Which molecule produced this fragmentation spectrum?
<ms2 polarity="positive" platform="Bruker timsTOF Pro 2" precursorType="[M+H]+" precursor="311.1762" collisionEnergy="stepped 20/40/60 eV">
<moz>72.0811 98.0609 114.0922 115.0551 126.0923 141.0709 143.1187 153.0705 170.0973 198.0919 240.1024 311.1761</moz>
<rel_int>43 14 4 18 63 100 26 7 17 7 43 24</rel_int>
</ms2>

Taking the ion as [M+H]+, the neutral mass is 311.1762 - 1.0073 = 310.1689 Da.
Exam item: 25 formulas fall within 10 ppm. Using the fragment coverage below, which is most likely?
C10H24FN6O2P +2.2 ppm, 87%
C19H22N2O2 +2.6 ppm, 100%
C9H20F2N8O2 +3.9 ppm, 95%
C12H19FN8O +7.5 ppm, 98%
Tied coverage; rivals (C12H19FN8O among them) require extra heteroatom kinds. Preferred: C19H22N2O2, +2.6 ppm, RDBE 10.
Fragment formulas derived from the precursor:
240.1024 C15H14NO2+, loss of pyrrolidine (C4H9N)
198.0919 C13H12NO+, loss of C6H11NO
170.0973 C12H12N+, loss of C7H11NO2
153.0705 C12H9+, loss of C7H14N2O2
143.1187 C7H15N2O+, loss of C12H8O
141.0709 C11H9+, loss of C8H14N2O2
126.0923 C7H12NO+, loss of C12H11NO
98.0609 C5H8NO+, loss of C14H15NO
72.0811 C4H10N+, loss of C15H13NO2
Rough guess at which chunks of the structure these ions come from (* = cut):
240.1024 *C(=O)CCNC(=O)Cc1ccc2ccccc2c1
198.0919 *CNC(=O)Cc1ccc2ccccc2c1
143.1187 *NCCC(=O)N1CCCC1
141.0709 *Cc1ccc2ccccc2c1
Assigned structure O=C(CCNC(=O)Cc1ccc2ccccc2c1)N1CCCC1; molecular formula C19H22N2O2.
